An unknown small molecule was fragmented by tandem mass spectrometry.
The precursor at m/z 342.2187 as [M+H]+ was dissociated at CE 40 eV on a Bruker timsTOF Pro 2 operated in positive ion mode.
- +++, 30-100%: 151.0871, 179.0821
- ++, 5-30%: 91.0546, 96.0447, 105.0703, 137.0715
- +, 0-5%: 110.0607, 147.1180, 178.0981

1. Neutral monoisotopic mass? 341.2103
2. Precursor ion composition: C20H28N3O2+
3. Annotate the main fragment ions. 179.0821 C9H11N2O2+, 151.0871 C8H11N2O+, 137.0715 C7H9N2O+
4. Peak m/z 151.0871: C8H11N2O+
5. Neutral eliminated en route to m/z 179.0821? C11H17N
6. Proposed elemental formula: C20H27N3O2
7. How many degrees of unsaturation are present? 9
8. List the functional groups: amide, benzene ring, pyrimidine
9. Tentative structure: Cc1nc(C)c(CCC(=O)NC(C)C(C)(C)c2ccccc2)c(=O)[nH]1
